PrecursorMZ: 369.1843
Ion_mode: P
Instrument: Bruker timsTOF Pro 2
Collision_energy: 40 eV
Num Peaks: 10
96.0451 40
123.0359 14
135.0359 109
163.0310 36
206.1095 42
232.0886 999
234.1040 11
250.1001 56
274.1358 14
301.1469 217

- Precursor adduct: [M+H]+
- Give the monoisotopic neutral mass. 368.1761
- Determine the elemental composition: C19H21FN6O
- Annotation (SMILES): CCCc1nc(C(=O)N2CCC(n3cccn3)C2)nn1-c1ccccc1F
